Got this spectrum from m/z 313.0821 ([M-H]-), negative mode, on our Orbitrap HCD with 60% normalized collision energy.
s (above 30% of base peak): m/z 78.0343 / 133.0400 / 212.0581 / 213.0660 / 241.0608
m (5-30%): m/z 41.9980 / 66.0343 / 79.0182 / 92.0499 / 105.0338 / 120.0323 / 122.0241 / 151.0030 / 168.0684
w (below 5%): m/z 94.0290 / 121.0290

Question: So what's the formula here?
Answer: C16H14N2O5
Question: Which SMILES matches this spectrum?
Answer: c1(=O)oc2c(c(C(=O)OCC)c1C)c(=O)[nH]n2-c1ccccc1
